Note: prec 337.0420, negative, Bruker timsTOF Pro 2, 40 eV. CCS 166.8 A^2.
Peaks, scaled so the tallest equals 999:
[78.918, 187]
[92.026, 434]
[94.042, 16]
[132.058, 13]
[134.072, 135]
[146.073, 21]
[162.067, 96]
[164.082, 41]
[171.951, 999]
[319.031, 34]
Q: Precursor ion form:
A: [M-H]-
Q: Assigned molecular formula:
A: C12H15BrN6O
Q: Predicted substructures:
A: alcohol; pyrimidine; aryl bromide
Q: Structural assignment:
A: n1nc[nH]c1C1CC(O)C(CNc2ncncc2Br)C1
